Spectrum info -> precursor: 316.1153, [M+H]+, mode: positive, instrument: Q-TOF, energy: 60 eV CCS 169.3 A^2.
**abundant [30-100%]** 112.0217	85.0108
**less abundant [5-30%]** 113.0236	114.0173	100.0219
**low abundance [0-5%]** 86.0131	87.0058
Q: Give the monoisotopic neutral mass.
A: 315.1075
Q: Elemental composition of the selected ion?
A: C13H22N3O2S2+
Q: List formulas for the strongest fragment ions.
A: 112.0217 C5H6NS+; 100.0219 C4H6NS+
Q: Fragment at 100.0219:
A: C4H6NS+
Q: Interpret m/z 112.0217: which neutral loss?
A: C8H16N2O2S
Q: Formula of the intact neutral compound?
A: C13H21N3O2S2
Q: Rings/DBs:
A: 5
Q: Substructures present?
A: secondary amine, sulfonamide, piperidine, thiazole
Q: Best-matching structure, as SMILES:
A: Cc1ncsc1CNC1CCN(S(=O)(=O)C2CC2)CC1
